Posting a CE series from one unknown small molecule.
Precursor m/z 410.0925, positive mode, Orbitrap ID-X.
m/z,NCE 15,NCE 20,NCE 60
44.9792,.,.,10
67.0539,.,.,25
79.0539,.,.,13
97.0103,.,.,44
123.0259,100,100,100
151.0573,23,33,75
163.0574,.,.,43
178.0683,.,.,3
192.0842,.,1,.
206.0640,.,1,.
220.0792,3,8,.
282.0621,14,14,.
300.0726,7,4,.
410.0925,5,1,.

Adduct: [M+H]+
Fragments: 282.0621 C13H16NO2S2+, 163.0574 C10H11S+, 151.0573 C9H11S+, 123.0259 C7H7S+, 97.0103 C5H5S+, 79.0539 C6H7+, 67.0539 C5H7+
Formula: C19H23NO3S3
Smiles: O=C(N1CCC(c2cccs2)S(=O)(=O)CC1)C1(c2cccs2)CCCC1
